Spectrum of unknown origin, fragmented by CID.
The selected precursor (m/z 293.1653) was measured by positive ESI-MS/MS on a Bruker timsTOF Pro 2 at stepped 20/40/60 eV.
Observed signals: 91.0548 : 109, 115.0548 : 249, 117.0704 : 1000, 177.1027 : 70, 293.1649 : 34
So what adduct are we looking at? [M+H-H2O]+
Monoisotopic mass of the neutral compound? 310.1681
Best-matching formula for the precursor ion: C19H21N2O+
Give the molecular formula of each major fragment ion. 177.1027 C10H13N2O+; 117.0704 C9H9+; 115.0548 C9H7+; 91.0548 C7H7+
Identify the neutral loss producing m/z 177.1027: C9H8
Molecular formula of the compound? C19H22N2O2
Putative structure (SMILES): CC#Cc1ccc(COC(=O)CCc2c(C)nn(C)c2C)cc1
